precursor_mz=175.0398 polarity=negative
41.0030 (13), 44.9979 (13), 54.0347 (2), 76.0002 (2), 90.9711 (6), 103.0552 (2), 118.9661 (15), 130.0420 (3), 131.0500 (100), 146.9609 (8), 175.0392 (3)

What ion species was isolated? [M-H]-
Possible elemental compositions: C8H10F2S (-0.3 ppm), C10H8O3 (-1.5 ppm), C5H9ClN4O (+3.3 ppm)
Write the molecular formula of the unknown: C10H8O3
Can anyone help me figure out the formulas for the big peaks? 131.0500 C9H7O-, 130.0420 C9H6O-, 44.9979 CHO2-
Which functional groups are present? carboxylic acid, benzene ring, furan
SMILES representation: Cc1cccc2cc(C(=O)O)oc12
Instrument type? Orbitrap ID-X, MSn scans merged into one pseudo-MS2
Which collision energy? merged NCE 15/20/40/60
